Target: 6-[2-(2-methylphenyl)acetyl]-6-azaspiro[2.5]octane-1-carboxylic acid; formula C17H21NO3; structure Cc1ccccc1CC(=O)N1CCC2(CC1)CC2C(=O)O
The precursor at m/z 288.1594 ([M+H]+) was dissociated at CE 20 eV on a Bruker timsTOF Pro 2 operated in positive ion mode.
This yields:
strong (>30%): 138.093 [C8H12NO+] 156.103 [C8H14NO2+] 270.150 [C17H20NO2+] 288.160 [C17H22NO3+]
medium (5-30%): 105.071 [C8H9+] 110.097 [C7H12N+] 162.092 [C10H12NO+] 242.155 [C16H20NO+]
weak (<5%): 109.066 [C7H9O+]
